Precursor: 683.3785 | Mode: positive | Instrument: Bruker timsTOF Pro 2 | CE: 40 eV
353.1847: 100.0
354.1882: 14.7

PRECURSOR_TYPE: [2M+Na]+
Neutral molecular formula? C19H26N2O3
Which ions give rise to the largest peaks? 353.1847 C19H26N2NaO3+
